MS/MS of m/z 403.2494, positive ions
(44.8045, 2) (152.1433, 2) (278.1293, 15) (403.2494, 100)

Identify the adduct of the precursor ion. [M+H]+. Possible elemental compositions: C25H30N4O (+0.4 ppm), C21H35FO6 (+0.9 ppm), C22H36F2O2S (+4.3 ppm), C21H38O5S (-4.7 ppm); 33 CHNOPSFCl formulas within 5 ppm. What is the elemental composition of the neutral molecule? C25H30N4O. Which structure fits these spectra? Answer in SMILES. COc1ccc(-c2nc(N3CCN(C4CCCCC4)CC3)c3ccccc3n2)cc1. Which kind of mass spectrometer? Orbitrap ID-X. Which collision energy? NCE 20%.
